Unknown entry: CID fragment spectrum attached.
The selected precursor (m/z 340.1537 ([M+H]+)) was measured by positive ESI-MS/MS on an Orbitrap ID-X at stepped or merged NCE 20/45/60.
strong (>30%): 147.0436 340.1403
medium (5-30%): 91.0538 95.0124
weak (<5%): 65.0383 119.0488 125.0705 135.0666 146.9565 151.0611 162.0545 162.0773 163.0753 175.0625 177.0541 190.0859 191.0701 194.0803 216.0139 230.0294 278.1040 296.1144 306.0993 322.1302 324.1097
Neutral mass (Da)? 339.1471
PRECURSOR_FORMULA: C20H22NO4+
Deduce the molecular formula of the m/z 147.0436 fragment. C9H7O2+
State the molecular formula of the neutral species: C20H21NO4
Any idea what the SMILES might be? CC(C)c1ccc(OCC(=O)NCc2ccc(-c3ccco3)o2)cc1
